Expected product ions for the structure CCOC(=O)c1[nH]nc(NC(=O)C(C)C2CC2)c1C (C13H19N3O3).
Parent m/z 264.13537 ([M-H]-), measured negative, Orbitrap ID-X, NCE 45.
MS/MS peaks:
strong (>30%): 96.05654 140.04663 168.07808
medium (5-30%): 112.07675 79.02989 137.07210 41.01414
weak (<5%): 54.03456 122.03590 41.99815
